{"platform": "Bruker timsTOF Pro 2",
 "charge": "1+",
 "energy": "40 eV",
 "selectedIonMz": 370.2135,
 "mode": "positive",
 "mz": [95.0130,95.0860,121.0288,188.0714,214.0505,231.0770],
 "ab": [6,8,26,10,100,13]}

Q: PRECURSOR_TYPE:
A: [M+H]+
Q: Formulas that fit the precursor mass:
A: C21H27N3O3 (+2.7 ppm), C16H33FNO5P (-4.9 ppm), C15H28N7O2P (+5.5 ppm); 44 CHNOPSFCl formulas within 10 ppm
Q: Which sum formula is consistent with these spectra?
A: C21H27N3O3
Q: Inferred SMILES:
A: CN(C)C1(CNC(=O)c2ccc(NC(=O)c3ccco3)cc2)CCCCC1
